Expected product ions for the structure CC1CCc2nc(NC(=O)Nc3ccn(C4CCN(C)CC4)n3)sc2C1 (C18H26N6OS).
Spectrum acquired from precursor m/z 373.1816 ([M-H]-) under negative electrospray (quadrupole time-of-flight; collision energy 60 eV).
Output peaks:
peak_mz = np.array([82.0412,117.0437,119.0608,125.0301,125.0420,133.0769,140.0530,167.0644])
int = np.array([0.08,0.07,0.04,0.13,0.06,0.54,0.54,1.00])
